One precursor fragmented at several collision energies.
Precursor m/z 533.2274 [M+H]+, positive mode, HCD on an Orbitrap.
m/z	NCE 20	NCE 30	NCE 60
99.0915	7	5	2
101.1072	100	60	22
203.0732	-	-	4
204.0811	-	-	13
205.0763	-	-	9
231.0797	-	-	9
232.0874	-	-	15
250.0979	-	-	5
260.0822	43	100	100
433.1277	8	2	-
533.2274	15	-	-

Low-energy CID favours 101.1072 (C5H13N2+), whereas high-energy CID favours 260.0822 (C16H10N3O+).
Elemental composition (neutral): C29H27F3N6O
Candidate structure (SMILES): c1(C(F)(F)F)cc(NC(=O)c2ccc(C)c(C#Cc3cnc4[nH]ncc4c3)c2)ccc1CN1CCN(C)CC1
